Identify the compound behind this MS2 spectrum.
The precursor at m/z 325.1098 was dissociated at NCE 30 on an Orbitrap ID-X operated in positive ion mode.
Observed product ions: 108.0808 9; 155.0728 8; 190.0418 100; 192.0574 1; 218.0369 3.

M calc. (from [M+H]+): 325.1098 - 1.0073 = 324.1025 Da
Mass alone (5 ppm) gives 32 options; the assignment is C19H17ClN2O, error -1.3 ppm, RDBE 12.
The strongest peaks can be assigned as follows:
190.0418 C11H9ClN+, loss of C8H9NO
155.0728 C11H9N+, loss of C8H9ClNO
108.0808 C7H10N+, loss of C12H8ClNO
Interpreted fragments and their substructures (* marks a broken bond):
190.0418 *Cc1cccn1-c1ccc(Cl)cc1
155.0728 *Cc1cccn1-c1ccc(*)cc1
108.0808 *Nc1ccccc1C
Structure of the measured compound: 2-[1-(4-chlorophenyl)-1H-pyrrol-2-yl]-N-(2-methylphenyl)acetamide, C19H17ClN2O, Cc1ccccc1NC(=O)Cc1cccn1-c1ccc(Cl)cc1.
